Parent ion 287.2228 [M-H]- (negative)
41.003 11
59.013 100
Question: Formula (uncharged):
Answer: C16H32O4
Question: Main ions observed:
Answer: 59.013 C2H3O2-; 41.003 C2HO-
Question: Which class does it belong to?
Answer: Fatty acids and conjugates
Question: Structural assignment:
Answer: CC(O)CCCCCCCCCCCC(O)CC(=O)O
Question: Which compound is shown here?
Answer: 3,15-dihydroxyhexadecanoic acid
Question: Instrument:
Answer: Orbitrap ID-X
Question: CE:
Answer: 60% (normalized)
